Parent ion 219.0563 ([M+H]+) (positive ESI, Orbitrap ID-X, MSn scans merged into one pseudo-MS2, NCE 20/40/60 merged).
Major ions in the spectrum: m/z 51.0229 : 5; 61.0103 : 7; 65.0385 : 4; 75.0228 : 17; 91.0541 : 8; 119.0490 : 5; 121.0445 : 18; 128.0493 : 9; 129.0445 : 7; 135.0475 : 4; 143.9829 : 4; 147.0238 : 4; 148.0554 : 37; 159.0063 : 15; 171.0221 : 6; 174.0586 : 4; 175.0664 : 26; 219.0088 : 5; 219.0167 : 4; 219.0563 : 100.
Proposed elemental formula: C11H7FN2O2
Label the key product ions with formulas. 175.0664 C10H8FN2+; 174.0586 C10H7FN2+; 75.0228 C6H3+
Canonical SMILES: O=C(O)c1ccc(-c2cncnc2)cc1F
Name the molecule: 2-fluoro-4-(pyrimidin-5-yl)benzoic acid
